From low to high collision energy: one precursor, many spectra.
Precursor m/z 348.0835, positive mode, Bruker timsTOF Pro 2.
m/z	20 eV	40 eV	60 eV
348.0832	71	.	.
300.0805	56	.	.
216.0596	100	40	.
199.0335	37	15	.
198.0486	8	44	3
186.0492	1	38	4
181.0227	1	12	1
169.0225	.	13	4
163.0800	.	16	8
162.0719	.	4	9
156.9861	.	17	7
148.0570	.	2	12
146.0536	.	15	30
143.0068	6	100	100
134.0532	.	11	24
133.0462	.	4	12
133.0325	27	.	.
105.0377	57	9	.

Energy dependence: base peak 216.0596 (C10H12ClFNO+) at low CE -> 143.0068 (C7H5ClF+) at high CE.
1. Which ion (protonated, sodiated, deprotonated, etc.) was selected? [M+H]+
2. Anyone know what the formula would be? C15H19ClFNO3S
3. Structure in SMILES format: CSCCC(O)C(=O)NC1CCOC1c1ccc(Cl)c(F)c1
